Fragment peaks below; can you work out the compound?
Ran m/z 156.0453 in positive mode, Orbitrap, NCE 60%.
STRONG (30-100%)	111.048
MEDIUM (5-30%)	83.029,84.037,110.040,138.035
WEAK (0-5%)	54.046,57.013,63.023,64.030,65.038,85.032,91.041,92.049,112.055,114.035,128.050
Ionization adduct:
[M+H]+
Neutral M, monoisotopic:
155.0383
Which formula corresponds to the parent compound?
C7H6FNO2
RDB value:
5
functional_groups:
carboxylic acid; pyridine; aryl fluoride
Annotated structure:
O=C(O)Cc1cncc(F)c1
Give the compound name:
2-(5-Fluoropyridin-3-yl)acetic acid
